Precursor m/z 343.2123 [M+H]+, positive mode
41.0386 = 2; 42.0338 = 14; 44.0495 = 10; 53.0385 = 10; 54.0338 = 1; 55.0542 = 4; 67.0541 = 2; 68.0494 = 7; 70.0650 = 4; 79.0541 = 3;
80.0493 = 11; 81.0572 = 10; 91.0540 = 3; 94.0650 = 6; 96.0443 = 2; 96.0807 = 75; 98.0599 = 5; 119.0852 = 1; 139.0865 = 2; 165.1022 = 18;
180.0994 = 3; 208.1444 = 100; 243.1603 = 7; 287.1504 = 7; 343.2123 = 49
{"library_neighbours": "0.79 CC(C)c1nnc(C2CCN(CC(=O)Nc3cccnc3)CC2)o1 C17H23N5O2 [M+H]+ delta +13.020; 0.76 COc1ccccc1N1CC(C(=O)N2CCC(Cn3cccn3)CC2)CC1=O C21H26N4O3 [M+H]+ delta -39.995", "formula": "C19H26N4O2", "precursor_ion": "C19H27N4O2+", "fragments": "208.1444 C11H18N3O+; 165.1022 C9H13N2O+; 96.0807 C6H10N+; 80.0493 C5H6N+; 42.0338 C2H4N+", "smiles": "CC(C)c1nnc(C2CCN(CC(=O)NCc3ccccc3)CC2)o1", "instrument": "Orbitrap ID-X, MSn scans merged into one pseudo-MS2", "collision_energy": "NCE 20/30/40/60 merged"}
